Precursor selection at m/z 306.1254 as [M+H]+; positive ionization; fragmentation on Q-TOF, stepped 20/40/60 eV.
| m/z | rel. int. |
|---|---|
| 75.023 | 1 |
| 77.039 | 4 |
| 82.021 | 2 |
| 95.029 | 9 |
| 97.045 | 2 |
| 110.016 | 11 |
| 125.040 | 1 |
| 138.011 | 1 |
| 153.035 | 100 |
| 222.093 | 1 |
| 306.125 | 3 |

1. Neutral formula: C15H16FN3O3
2. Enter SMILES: COc1ccc(C(=O)N2CCCC2c2noc(C)n2)c(F)c1
3. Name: 3-[1-(2-fluoro-4-methoxybenzoyl)pyrrolidin-2-yl]-5-methyl-1,2,4-oxadiazole
